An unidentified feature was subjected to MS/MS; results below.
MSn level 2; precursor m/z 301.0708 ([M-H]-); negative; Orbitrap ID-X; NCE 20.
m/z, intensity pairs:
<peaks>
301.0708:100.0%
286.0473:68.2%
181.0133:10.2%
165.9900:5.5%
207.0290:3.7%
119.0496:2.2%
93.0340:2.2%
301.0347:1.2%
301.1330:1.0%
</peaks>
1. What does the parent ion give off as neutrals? CH3 (a methyl radical) to 286.0473
2. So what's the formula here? C16H14O6
3. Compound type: Phenylpropanoids and polyketides / Flavonoids
4. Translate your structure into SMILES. C1C(=O)c2c(cc(O)c(OC)c2O)OC1c1ccc(O)cc1
5. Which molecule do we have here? 6-Methoxynaringenin
